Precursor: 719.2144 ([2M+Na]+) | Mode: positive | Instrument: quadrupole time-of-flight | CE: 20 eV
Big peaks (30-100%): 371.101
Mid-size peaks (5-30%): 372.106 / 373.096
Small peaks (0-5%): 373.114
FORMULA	C15H19F3N2O2S
